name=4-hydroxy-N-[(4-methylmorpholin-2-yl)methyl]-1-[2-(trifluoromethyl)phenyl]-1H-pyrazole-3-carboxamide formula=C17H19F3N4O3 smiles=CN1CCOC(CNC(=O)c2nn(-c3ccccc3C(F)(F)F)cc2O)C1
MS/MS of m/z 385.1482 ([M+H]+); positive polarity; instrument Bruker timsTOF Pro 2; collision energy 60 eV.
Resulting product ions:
86.097 34
88.076 58
95.025 23
112.076 28
114.092 191
127.036 198
131.118 27
134.041 72
145.027 139
152.031 398
154.047 20
172.038 131
179.042 61
180.026 35
237.048 30
255.039 999
